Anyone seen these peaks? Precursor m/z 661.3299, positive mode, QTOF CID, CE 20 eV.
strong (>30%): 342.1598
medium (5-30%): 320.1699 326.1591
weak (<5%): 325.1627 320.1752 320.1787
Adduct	[2M+Na]+
Formula	C17H22FN3O2
